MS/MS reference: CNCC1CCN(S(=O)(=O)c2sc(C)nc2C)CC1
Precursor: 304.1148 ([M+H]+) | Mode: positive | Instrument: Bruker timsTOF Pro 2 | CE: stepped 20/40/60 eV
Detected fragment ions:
70.995 ... 5; 84.081 ... 2 [C5H10N+]; 98.097 ... 6 [C6H12N+]; 112.022 ... 9 [C5H6NS+]; 168.085 ... 3; 175.984 ... 31 [C5H6NO2S2+]; 273.074 ... 100 [C11H17N2O2S2+]; 304.116 ... 22 [C12H22N3O2S2+]
CCS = 167.6
